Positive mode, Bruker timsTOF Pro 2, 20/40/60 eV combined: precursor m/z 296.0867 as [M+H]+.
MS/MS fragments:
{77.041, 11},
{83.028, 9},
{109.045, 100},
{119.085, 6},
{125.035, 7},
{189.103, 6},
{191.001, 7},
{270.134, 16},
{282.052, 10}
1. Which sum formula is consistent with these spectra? C13H14FN3O2S
2. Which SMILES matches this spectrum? C(NC(=O)CSCc1nc(C)no1)c1ccccc1F
3. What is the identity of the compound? N-[(2-fluorophenyl)methyl]-2-{[(3-methyl-1,2,4-oxadiazol-5-yl)methyl]sulfanyl}acetamide
